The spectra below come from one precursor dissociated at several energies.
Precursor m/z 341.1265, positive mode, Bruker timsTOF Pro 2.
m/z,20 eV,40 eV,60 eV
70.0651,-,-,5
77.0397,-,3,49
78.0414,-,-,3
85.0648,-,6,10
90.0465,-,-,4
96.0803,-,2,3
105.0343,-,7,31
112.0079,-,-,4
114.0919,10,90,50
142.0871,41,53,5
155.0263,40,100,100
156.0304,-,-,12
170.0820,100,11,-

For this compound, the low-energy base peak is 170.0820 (C8H12NO3+) and the high-energy base peak is 155.0263 (C8H8ClO+).
- Which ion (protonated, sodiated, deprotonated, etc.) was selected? [M+H]+
- Annotate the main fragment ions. 170.0820 C8H12NO3+, 155.0263 C8H8ClO+, 142.0871 C7H12NO2+, 114.0919 C6H12NO+, 105.0343 C7H5O+, 77.0397 C6H5+
- State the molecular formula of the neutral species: C16H21ClN2O4
- Structure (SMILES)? COc1ccc(CNC(=O)CN2CCCCC(O)C2=O)cc1Cl
